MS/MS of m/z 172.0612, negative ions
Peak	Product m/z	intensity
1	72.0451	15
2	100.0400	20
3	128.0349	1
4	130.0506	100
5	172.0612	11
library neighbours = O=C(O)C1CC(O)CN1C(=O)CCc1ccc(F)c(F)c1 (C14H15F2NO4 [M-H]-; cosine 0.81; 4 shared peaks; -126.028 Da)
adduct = [M-H]-
formula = C7H11NO4
precursor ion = C7H10NO4-
smiles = CC(=O)N1CC(O)CC1C(=O)O
instrument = Orbitrap ID-X
collision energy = NCE 20
